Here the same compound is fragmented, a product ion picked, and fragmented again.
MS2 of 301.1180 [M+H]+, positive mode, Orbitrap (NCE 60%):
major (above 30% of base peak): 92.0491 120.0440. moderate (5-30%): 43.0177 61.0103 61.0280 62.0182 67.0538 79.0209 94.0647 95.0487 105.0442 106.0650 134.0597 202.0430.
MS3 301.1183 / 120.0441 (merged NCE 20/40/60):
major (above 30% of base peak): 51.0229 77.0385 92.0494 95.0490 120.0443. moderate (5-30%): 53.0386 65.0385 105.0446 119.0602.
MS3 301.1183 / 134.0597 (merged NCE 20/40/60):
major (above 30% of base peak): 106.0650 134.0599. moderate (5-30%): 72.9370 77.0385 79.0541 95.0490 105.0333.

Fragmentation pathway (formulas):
C16H17N2O4+, minus C9H11NO3 gives C7H6NO+
C16H17N2O4+, minus C8H9NO3 gives C8H8NO+
Formula: C16H16N2O4. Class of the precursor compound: Benzene and substituted derivatives. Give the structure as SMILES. O=C(Nc1ccccc1)C(O)C(O)C(=O)Nc1ccccc1. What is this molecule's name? 2,3-dihydroxy-N,N'-diphenylbutanediamide.
